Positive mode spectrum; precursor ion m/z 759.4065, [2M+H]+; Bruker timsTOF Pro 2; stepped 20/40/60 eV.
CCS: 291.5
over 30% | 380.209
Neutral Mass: 379.2008
Formula: C21H25N5O2
Fragments: 380.209 C21H26N5O2+
